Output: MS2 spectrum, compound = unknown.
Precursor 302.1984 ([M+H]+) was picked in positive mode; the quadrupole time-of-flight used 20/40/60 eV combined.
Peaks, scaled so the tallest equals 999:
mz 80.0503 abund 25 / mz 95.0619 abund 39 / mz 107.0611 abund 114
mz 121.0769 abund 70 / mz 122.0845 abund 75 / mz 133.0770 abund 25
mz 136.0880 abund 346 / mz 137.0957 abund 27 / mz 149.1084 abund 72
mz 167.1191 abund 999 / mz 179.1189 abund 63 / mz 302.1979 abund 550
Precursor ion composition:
C16H24N5O+
Write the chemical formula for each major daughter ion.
167.1191 C9H15N2O+, 149.1084 C9H13N2+, 136.0880 C7H10N3+, 122.0845 C7H10N2+, 107.0611 C6H7N2+
What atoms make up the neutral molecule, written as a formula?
C16H23N5O
Total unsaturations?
8
What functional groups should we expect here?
aniline nitrogen; imidazole; pyrimidine
Any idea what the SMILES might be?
C1(CNc2ncc(C)c(C)n2)CCCOC1c1nccn1C
Common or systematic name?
4,5-dimethyl-N-{[(2R,3S)-2-(1-methyl-1H-imidazol-2-yl)oxan-3-yl]methyl}pyrimidin-2-amine
